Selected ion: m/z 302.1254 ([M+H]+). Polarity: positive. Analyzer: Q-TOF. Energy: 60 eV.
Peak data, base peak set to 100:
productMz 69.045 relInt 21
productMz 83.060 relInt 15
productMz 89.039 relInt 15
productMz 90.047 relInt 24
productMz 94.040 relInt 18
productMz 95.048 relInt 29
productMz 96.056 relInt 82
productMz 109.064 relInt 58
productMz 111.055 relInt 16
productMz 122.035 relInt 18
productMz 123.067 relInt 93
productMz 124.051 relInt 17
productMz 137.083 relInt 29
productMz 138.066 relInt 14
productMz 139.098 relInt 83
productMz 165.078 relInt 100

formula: C14H15N5O3
smiles: CN(C)c1ncncc1NC(=O)Cc1ccc([N+](=O)[O-])cc1
